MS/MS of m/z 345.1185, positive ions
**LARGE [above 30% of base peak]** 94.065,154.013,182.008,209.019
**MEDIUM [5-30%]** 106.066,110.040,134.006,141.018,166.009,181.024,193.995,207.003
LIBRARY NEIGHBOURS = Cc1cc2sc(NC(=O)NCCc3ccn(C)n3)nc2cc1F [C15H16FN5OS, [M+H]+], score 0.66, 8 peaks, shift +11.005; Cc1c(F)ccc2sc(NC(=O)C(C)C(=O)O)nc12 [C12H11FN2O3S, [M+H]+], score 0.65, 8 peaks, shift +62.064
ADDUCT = [M+H]+
FORMULA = C17H17FN4OS
FRAGMENTS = 209.019 C9H6FN2OS+; 207.003 C9H4FN2OS+; 193.995 C8H3FN2OS+; 181.024 C8H6FN2S+; 154.013 C7H5FNS+; 106.066 C7H8N+; 94.065 C6H8N+
SMILES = Cc1c(F)ccc2sc(NC(=O)N(C)CCc3ccccn3)nc12
NAME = 3-(5-fluoro-4-methyl-1,3-benzothiazol-2-yl)-1-methyl-1-[2-(pyridin-2-yl)ethyl]urea
INSTRUMENT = Bruker timsTOF Pro 2
COLLISION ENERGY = 60 eV
CCS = 180.0
